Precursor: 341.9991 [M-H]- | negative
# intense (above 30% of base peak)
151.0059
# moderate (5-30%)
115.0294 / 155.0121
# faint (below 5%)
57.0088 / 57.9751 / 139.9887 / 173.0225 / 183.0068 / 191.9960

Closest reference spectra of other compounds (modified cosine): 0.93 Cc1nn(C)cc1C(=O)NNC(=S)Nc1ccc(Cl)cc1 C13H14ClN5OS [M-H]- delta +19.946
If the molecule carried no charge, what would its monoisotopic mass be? 343.0061
Which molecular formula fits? C12H11Cl2N5OS
What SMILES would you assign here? Cn1cc(Cl)c(C(=O)NNC(=S)Nc2cccc(Cl)c2)n1
Instrument: Orbitrap ID-X
Which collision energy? NCE 60
